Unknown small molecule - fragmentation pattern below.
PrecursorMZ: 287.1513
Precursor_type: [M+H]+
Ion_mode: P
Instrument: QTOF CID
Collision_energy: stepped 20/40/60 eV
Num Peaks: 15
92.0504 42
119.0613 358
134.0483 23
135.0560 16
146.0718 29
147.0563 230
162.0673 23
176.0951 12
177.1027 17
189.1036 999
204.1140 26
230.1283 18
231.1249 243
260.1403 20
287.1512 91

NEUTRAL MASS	286.1430
PRECURSOR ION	C15H19N4O2+
FRAGMENTS	231.1249 C12H15N4O+, 189.1036 C11H13N2O+, 147.0563 C8H7N2O+, 119.0613 C7H7N2+
FORMULA	C15H18N4O2
RDBE	9
GROUPS	benzene ring; imidazole
SMILES	CCCn1c(=O)n(Cc2noc(CC)n2)c2ccccc21
